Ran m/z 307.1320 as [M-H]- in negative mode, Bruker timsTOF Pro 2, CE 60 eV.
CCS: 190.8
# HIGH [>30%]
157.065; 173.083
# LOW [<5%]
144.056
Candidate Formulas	C18H19F3O (+1.5 ppm), C15H29ClS2 (-2.1 ppm), C15H20F4O2 (-2.2 ppm), C16H16N6O (+2.3 ppm), C15H26ClFOS (+5.1 ppm); 36 CHNOPSFCl formulas within 10 ppm
Formula	C16H16N6O
Fragments	173.083 C9H9N4-; 144.056 C8H6N3-
Name	3-[(3-phenyl-1H-1,2,4-triazol-5-yl)methyl]-1-[(pyridin-3-yl)methyl]urea
Smiles	O=C(NCc1cccnc1)NCc1nc(-c2ccccc2)n[nH]1
